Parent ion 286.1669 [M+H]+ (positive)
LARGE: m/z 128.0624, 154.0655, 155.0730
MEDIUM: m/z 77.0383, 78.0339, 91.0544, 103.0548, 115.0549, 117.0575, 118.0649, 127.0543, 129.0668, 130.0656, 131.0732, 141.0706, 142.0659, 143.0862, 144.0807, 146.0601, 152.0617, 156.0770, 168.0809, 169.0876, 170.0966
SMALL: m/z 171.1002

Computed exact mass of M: 285.1590. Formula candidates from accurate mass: C12H20FN5O2 (-1.7 ppm), C15H19N5O (+2.3 ppm), C14H24ClN3O (-4.1 ppm), C10H25FN3O3P (-7.5 ppm); 14 CHNOPSFCl formulas within 10 ppm. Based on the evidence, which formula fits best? C15H19N5O. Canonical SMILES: Cc1ccc(N2CCCC2)c(C(=O)NCc2nnc[nH]2)c1. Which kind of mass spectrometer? Bruker timsTOF Pro 2. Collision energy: 60 eV. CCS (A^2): 169.5.
